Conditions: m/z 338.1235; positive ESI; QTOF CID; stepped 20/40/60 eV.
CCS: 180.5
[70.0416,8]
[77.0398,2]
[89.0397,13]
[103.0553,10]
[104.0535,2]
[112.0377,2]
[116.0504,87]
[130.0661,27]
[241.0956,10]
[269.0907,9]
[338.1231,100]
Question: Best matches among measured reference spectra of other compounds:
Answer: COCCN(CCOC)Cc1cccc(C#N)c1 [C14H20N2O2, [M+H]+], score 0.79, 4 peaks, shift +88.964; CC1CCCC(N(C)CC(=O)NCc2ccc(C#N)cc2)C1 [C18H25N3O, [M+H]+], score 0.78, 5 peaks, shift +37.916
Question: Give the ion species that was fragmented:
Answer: [M+H]+
Question: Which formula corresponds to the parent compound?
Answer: C15H14F3N5O
Question: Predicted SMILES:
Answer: c1(C#N)ccc(CN(CC(F)(F)F)C(=O)C(C)n2cncn2)cc1
